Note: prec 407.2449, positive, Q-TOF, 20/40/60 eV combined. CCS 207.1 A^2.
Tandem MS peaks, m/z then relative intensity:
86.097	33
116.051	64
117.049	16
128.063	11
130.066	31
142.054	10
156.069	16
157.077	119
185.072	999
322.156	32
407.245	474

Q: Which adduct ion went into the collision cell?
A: [M+H]+
Q: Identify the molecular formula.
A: C24H30N4O2
Q: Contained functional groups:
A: amide, benzene ring, piperidine, pyrazole
Q: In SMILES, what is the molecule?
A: Cc1ccn(-c2ccc(C(=O)N3CCC4(CC3)CC4C(=O)N3CCCCC3)cc2)n1
Q: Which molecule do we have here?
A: 6-[4-(3-methyl-1H-pyrazol-1-yl)benzoyl]-1-(piperidine-1-carbonyl)-6-azaspiro[2.5]octane
